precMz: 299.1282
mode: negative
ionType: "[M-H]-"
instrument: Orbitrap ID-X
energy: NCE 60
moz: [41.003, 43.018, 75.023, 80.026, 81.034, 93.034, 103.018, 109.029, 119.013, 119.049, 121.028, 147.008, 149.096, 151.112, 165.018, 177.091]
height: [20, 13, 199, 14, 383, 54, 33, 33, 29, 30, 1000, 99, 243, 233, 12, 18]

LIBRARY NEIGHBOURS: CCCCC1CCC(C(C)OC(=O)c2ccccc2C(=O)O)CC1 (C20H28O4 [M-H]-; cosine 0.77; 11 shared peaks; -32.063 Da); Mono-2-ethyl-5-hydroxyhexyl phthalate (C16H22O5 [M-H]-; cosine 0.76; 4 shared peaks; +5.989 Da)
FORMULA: C18H20O4
GROUPS: carboxylic acid; ester; benzene ring
SMILES: c1(C(=O)O)ccccc1C(=O)OC1CC2CC1C1CCCC21
